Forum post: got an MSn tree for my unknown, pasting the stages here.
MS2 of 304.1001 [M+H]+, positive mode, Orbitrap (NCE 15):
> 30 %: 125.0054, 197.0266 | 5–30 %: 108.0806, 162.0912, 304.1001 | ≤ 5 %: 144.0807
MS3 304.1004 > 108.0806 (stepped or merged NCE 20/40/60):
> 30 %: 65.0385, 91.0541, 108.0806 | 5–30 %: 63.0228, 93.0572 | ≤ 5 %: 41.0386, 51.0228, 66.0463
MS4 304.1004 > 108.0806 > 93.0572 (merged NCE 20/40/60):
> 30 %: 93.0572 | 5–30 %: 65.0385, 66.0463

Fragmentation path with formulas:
C16H18NO3S+ -(C9H8O3S)-> C7H10N+ -(CH3)-> C6H7N+
What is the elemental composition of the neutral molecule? C16H17NO3S
Structure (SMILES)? Cc1ccccc1NC(=O)CCS(=O)(=O)c1ccccc1
Compound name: 3-(benzenesulfonyl)-N-(2-methylphenyl)propanamide
